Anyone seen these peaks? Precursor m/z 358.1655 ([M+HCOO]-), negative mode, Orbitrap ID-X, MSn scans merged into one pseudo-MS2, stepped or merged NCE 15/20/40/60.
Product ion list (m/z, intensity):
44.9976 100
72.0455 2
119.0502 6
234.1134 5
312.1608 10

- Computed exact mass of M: 313.1678
- Based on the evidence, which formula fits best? C19H23NO3
- What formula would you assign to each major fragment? 312.1608 C19H22NO3-, 234.1134 C13H16NO3-, 119.0502 C8H7O-
- Which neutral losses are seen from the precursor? CH2O2 (formic acid from the adduct) to 312.1608
- Structural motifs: amide; alcohol; methoxy; benzene ring
- Structure, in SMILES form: c1ccccc1C(C)(O)CNC(=O)CCc1ccc(OC)cc1
